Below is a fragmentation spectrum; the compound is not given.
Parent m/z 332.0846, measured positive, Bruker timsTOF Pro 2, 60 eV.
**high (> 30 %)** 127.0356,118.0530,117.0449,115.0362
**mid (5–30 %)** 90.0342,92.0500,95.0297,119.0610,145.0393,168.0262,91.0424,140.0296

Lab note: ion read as [M+H]+, so M = 332.0846 - 1.0073 = 331.0773 Da.
formula_candidates=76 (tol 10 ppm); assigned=C16H11F2N3O3; error=+1.4 ppm; rdbe=12
Can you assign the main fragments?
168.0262 C8H4F2NO+, loss of C8H8N2O2
145.0393 C8H5N2O+, loss of C8H7F2NO2
140.0296 C7H4F2N+, loss of C9H8N2O3
127.0356 C7H5F2+, loss of C9H7N3O3
118.0530 C7H6N2+, loss of C9H6F2NO3
117.0449 C7H5N2+, loss of C9H7F2NO3
115.0362 C6H5F2+, loss of C10H7N3O3
95.0297 C6H4F+, loss of C10H8FN3O3
Substructure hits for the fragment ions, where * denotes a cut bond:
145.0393 *C(=O)c1ccc2[nH]ncc2c1
140.0296 *NC(*)c1cc(F)ccc1F
127.0356 *C(*)c1cc(F)ccc1F
118.0530 *c1ccc2[nH]ncc2c1
In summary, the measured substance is c1(C(NC(=O)c2ccc3[nH]ncc3c2)C(=O)O)cc(F)ccc1F, of composition C16H11F2N3O3.
